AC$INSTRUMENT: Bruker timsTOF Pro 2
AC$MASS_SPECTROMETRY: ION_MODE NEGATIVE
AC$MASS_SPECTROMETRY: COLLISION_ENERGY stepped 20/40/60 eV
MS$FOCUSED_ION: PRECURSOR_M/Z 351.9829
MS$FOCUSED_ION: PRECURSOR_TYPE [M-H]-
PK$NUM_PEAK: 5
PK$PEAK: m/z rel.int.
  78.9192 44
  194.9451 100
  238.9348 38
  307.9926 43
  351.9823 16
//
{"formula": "C14H12BrNO5", "groups": "carboxylic acid, amide, benzene ring, morpholine, furan, aryl bromide", "smiles": "O=C(O)C1COCCN1C(=O)c1cc2cccc(Br)c2o1"}
